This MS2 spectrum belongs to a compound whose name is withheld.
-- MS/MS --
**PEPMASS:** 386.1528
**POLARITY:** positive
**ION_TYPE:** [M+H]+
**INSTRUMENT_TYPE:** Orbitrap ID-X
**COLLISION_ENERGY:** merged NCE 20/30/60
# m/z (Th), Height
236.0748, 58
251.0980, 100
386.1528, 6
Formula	C21H16FN7
Groups	benzene ring; pyridine; imidazole; pyrimidine; aryl fluoride
Smiles	CC(Nc1ncnc2nc[nH]c12)c1cc2ccc(F)cc2nc1-c1ccccn1
